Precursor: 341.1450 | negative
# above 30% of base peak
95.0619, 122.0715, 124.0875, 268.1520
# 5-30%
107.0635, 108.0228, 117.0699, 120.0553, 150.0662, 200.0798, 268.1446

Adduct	[M-H]-
Candidate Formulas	C15H23FN4O2S (-0.9 ppm), C16H29Cl2FO2 (-1.7 ppm), C18H22N4OS (+2.5 ppm), C12H25Cl2FN6 (+6.1 ppm), C7H19F5N8O2 (-8.3 ppm); 54 CHNOPSFCl formulas within 10 ppm
Formula	C18H22N4OS
Fragments	117.0699 C9H9-, 95.0619 C5H7N2-
Smiles	Cc1nsc(NC2CCCN(C(=O)C3(c4ccccc4)CC3)C2)n1
Instrument	Bruker timsTOF Pro 2
Collision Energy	60 eV
Ccs	181.6
